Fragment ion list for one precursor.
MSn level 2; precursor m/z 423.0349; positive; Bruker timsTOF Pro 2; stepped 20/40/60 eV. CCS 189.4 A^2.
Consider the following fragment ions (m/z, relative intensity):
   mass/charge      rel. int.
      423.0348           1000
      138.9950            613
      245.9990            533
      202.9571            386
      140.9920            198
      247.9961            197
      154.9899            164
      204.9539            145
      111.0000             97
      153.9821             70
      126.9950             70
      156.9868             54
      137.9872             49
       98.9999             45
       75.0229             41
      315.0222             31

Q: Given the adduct [M+H]+, what is the neutral mass? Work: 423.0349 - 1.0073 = 422.0276 Da.
formula_candidates=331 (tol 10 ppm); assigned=C17H15ClN4O3S2; error=+0.5 ppm; rdbe=12
Subformula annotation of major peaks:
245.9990 C9H9ClNO3S+, loss of C8H7N3S
202.9571 C7H4ClO3S+, loss of C10H12N4S
138.9950 C7H4ClO+, loss of C10H12N4O2S2
111.0000 C6H4Cl+, loss of C11H12N4O3S2
75.0229 C6H3+, loss of C11H13ClN4O3S2
Spectrum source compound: CN(C)S(=O)(=O)c1ccc(Cl)c(C(=O)Nc2nc(-c3ccccn3)cs2)c1, C17H15ClN4O3S2.
